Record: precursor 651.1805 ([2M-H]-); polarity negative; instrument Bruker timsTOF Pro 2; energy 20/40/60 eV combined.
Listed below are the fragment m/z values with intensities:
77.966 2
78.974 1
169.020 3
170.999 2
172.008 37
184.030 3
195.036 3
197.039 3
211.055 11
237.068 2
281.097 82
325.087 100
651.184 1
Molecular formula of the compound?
C14H18N2O5S
State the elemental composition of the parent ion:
C28H35N4O10S2-
Tentative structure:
NS(=O)(=O)c1ccc(N2CCOC(C3CC3)C2)c(C(=O)O)c1
